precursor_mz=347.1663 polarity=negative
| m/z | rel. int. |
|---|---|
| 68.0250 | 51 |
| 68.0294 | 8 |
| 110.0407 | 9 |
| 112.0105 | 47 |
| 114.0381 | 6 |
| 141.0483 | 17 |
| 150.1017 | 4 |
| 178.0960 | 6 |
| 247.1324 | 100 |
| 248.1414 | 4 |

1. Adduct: [M-H]-
2. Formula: C16H24N6OS
3. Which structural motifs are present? amide, tertiary amine, piperidine, thiazole
4. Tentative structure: c1(NC(=O)CN2CCCC(Cn3cncn3)C2)nc(CC)c(C)s1
5. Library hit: N-(4-ethyl-5-methyl-1,3-thiazol-2-yl)-2-{3-[(1H-1,2,4-triazol-1-yl)methyl]piperidin-1-yl}acetamide
6. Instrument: Bruker timsTOF Pro 2
7. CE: 60 eV
8. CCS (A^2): 186.2
